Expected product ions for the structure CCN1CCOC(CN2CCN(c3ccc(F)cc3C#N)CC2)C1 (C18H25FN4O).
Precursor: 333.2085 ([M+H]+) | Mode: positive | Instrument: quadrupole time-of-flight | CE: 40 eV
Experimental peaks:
70.065; 5
72.081; 7
84.081; 23
86.097; 46
98.097; 3
100.076; 10
102.092; 37
128.107; 85
147.036; 12
163.067; 5
175.067; 100
203.086; 21
218.109; 47
CCS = 176.1
